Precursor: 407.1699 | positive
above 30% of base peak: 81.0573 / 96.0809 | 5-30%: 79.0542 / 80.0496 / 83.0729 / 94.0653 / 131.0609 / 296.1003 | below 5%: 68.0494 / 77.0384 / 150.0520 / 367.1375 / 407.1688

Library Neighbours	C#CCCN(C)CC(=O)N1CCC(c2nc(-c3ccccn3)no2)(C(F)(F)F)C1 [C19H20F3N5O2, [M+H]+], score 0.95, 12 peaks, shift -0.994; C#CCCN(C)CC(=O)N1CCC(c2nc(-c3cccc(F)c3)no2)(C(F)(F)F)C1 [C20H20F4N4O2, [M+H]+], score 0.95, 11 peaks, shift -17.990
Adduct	[M+H]+
Formula	C20H21F3N4O2
Precursor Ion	C20H22F3N4O2+
Fragments	296.1003 C14H13F3N3O+, 131.0609 C8H7N2+, 96.0809 C6H10N+, 94.0653 C6H8N+, 83.0729 C5H9N+, 80.0496 C5H6N+, 79.0542 C6H7+, 68.0494 C4H6N+
Rdbe	11
Smiles	C#CCCN(C)CC(=O)N1CCC(c2nc(-c3ccccc3)no2)(C(F)(F)F)C1
Instrument	Bruker timsTOF Pro 2
Collision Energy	40 eV
Ccs	188.1
